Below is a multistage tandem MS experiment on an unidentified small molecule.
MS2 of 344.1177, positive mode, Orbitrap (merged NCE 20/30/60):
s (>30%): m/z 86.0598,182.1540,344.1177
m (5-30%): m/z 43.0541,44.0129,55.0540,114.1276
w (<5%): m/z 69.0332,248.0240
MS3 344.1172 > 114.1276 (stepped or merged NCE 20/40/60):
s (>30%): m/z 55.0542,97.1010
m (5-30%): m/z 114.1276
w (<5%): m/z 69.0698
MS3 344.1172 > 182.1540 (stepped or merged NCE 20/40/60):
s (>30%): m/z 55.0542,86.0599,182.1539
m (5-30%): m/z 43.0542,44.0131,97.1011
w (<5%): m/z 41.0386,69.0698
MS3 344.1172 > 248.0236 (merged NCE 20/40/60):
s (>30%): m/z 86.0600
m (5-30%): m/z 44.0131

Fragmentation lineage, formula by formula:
C17H24Cl2NO2+ -(C10H8Cl2O2)-> C7H16N+
C17H24Cl2NO2+ -(C6H4Cl2O)-> C11H20NO+
C17H24Cl2NO2+ -(C7H12)-> C10H12Cl2NO2+
How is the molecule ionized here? [M+H]+
Formula: C17H23Cl2NO2
Report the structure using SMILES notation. O=C(CCCOc1ccc(Cl)cc1Cl)NC1CCCCCC1
